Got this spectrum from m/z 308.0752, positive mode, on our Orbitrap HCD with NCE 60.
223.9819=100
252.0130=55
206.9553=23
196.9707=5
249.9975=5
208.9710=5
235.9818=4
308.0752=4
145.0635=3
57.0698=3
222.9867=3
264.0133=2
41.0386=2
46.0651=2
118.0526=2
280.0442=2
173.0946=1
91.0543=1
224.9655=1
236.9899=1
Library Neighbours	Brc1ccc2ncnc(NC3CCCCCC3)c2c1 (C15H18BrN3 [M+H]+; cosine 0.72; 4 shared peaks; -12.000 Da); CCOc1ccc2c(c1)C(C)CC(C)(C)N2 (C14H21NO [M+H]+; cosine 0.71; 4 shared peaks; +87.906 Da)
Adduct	[M+H]+
Formula	C14H18BrN3
Fragments	252.0130 C10H11BrN3+; 249.9975 C10H9BrN3+; 223.9819 C8H7BrN3+; 208.9710 C8H6BrN2+; 206.9553 C8H4BrN2+
Groups	benzene ring, pyrimidine, aryl bromide
Smiles	CCCCN(CC)c1ncnc2ccc(Br)cc12
